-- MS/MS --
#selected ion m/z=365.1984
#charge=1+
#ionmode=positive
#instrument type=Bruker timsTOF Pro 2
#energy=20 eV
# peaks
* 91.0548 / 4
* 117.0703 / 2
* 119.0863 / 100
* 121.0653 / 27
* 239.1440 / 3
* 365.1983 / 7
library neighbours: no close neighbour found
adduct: [M+H]+
formula: C21H24N4O2
name: 1-[(4-ethylphenyl)methyl]-N-[(3-methoxyphenyl)methyl]-5-methyl-1H-1,2,3-triazole-4-carboxamide
smiles: c1(CC)ccc(Cn2nnc(C(=O)NCc3cccc(OC)c3)c2C)cc1
